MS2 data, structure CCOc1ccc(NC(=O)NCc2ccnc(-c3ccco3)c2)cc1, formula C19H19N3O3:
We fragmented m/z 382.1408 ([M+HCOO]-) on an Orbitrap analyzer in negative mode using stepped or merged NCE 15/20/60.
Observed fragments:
[44.998, 740] [107.037, 717] [144.045, 80] [163.063, 57] [164.066, 79] [199.052, 999]
[314.090, 124] [336.136, 939]
